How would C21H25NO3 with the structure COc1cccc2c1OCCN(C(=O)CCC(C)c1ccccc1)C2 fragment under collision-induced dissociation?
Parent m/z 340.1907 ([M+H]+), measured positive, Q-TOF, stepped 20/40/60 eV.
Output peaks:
77.0392 ... 4 "C6H5+", 91.0547 ... 26 "C7H7+", 105.0339 ... 6 "C7H5O+", 105.0703 ... 12 "C8H9+", 127.0546 ... 5 "C10H7+", 128.0623 ... 31 "C10H8+", 137.0600 ... 19 "C8H9O2+", 143.0859 ... 27 "C11H11+", 161.0968 ... 23 "C11H13O+", 180.1026 ... 100 "C10H14NO2+", 204.1387 ... 58 "C13H18NO+", 340.1913 ... 25 "C21H26NO3+"
